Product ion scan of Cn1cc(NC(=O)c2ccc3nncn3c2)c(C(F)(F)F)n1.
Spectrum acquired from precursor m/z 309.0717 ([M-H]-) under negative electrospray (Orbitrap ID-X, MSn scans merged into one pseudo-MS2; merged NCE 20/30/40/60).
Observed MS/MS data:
moz 91.0300 rel 5,
moz 106.0048 rel 7,
moz 118.0410 rel 16 ann C6H4N3-,
moz 133.0020 rel 10 ann C4F3N2-,
moz 174.9999 rel 100,
moz 177.0207 rel 4,
moz 190.0228 rel 9 ann C6H3F3N3O-,
moz 194.0472 rel 4,
moz 221.0583 rel 9 ann C11H5N6-,
moz 244.0439 rel 5,
moz 271.0548 rel 75 ann C12H5F2N6-,
moz 309.0716 rel 26 ann C12H8F3N6O-
